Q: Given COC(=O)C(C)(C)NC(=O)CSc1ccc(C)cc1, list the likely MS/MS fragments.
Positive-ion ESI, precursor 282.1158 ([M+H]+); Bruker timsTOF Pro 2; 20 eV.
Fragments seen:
101.0599 26 C5H9O2+
118.0866 999 C5H12NO2+
137.0422 247 C8H9S+
222.0950 244 C12H16NOS+
250.0893 34 C13H16NO2S+
Ion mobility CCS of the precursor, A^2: 162.0
